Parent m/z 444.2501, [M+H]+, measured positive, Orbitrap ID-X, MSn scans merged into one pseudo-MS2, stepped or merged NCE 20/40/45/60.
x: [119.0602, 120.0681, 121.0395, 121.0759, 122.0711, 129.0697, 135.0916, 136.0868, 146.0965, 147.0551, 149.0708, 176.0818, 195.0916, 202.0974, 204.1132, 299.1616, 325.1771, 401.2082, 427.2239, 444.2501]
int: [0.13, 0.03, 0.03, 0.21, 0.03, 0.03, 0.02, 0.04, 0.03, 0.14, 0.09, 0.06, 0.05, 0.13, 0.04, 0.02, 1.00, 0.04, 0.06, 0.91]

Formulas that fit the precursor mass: C17H39ClN5O4P (0.0 ppm), C25H29N7O (-1.2 ppm), C21H40ClF2NO2S (-1.8 ppm), C27H38ClNS (+3.3 ppm), C24H33F4NO2 (-4.3 ppm); 46 CHNOPSFCl formulas within 5 ppm. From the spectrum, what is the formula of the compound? C25H29N7O. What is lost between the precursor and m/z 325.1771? C8H9N. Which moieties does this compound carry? amide; secondary amine; benzene ring; pyridine; piperazine; pyrimidine. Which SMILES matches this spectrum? n1cccnc1N1CCCN(C(=O)c2ccnc(N3CCNC(c4ccccc4)C3)c2)CC1. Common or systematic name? 1-[2-(3-PHENYLPIPERAZIN-1-YL)PYRIDINE-4-CARBONYL]-4-(PYRIMIDIN-2-YL)-1,4-DIAZEPANE.
